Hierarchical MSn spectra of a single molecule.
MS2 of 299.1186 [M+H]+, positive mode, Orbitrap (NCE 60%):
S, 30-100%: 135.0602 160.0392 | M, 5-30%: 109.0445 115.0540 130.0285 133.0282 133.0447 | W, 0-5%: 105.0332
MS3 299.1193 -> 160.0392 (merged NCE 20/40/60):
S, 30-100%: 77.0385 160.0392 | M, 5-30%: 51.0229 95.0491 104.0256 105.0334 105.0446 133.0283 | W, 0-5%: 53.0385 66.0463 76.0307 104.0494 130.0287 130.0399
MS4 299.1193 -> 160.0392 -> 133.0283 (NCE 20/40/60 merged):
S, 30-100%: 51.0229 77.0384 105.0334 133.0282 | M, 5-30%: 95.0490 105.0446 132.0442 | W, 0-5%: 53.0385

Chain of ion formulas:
C17H16FN2O2+ -(C8H10FN)-> C9H6NO2+ -(CHN)-> C8H5O2+
Q: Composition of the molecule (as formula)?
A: C17H15FN2O2
Q: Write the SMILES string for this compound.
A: NC(Cc1cccc(F)c1)CN1C(=O)c2ccccc2C1=O
